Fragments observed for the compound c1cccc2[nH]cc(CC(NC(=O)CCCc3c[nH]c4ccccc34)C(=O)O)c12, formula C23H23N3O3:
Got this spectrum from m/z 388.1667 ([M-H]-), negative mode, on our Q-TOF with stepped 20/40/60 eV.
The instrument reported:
strong (>30%): 203.082 [C11H11N2O2-] 388.166 [C23H22N3O3-]
medium (5-30%): 74.024 [C2H4NO2-] 116.050 [C8H6N-] 142.066 [C10H8N-] 201.104 [C12H13N2O-] 215.119 [C13H15N2O-] 259.108 [C14H15N2O3-]
